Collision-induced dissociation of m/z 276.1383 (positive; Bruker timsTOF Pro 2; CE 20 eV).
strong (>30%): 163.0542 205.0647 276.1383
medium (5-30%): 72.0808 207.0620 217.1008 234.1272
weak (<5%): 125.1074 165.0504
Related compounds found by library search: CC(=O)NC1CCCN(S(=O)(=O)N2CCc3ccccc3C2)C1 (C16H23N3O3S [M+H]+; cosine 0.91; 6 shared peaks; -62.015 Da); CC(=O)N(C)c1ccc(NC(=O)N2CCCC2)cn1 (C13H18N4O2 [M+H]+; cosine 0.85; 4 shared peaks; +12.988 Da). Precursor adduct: [M+H]+. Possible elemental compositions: C11H21N3O3S (+2.4 ppm), C8H19F2N3O5 (+6.3 ppm), C9H18FN7S (-6.6 ppm), C11H21F4NS (-7.5 ppm); 17 CHNOPSFCl formulas within 10 ppm. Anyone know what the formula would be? C11H21N3O3S. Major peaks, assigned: 234.1272 C9H20N3O2S+; 217.1008 C9H17N2O2S+; 205.0647 C7H13N2O3S+; 163.0542 C5H11N2O2S+; 125.1074 C7H13N2+; 72.0808 C4H10N+. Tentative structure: CC(=O)NC1CCCN(S(=O)(=O)N2CCCC2)C1.
